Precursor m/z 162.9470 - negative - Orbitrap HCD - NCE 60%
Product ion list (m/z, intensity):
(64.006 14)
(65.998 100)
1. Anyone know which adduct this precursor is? [M-H]-
2. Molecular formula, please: C4H2Cl2N2O
3. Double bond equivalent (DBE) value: 4
4. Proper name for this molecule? 3,6-Dichloropyridazin-4-ol
5. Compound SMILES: O=c1cc(Cl)[nH]nc1Cl
